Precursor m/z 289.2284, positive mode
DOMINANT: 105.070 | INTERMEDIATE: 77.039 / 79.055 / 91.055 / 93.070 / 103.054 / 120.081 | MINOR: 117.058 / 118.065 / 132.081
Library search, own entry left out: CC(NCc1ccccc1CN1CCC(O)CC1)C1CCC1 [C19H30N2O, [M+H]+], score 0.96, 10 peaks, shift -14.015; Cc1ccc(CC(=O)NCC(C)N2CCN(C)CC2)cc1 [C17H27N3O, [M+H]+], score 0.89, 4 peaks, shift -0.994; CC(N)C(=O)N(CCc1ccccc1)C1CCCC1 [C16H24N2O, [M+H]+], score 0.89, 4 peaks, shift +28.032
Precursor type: [M+H]+
Determine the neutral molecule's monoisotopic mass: 288.2202
Formula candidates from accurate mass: C16H33O2P (-2.4 ppm), C18H28N2O (+3.3 ppm), C11H25FN8 (+8.7 ppm); 6 CHNOPSFCl formulas within 10 ppm
Write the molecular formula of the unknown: C18H28N2O
Give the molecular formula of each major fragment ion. 120.081 C8H10N+; 105.070 C8H9+; 103.054 C8H7+; 93.070 C7H9+; 91.055 C7H7+; 79.055 C6H7+; 77.039 C6H5+
Translate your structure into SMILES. CC(NCc1ccccc1CN1CCC(O)CC1)C1CC1
Instrument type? Bruker timsTOF Pro 2
Collision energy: 60 eV
Collision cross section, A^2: 169.1
